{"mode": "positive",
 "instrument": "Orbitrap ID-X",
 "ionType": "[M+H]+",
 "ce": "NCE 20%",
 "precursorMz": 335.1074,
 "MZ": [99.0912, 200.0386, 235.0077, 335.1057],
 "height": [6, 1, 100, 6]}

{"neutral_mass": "334.1004", "formula": "C18H20Cl2N2", "fragments": "235.0077 C13H9Cl2+; 99.0912 C5H11N2+", "groups": "tertiary amine; benzene ring; piperazine; aryl chloride", "smiles": "CN1CCN(C(c2cccc(Cl)c2)c2ccccc2Cl)CC1"}
